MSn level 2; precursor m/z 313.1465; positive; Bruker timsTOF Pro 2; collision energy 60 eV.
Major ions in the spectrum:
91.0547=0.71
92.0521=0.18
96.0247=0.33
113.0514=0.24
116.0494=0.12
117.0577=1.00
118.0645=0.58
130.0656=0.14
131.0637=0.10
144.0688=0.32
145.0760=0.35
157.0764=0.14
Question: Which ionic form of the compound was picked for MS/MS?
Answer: [M+H]+
Question: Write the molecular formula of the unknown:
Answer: C17H17FN4O
Question: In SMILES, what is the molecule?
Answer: C1(N2C(=O)CC(Nc3ncccc3F)C2c2cccnc2)CC1
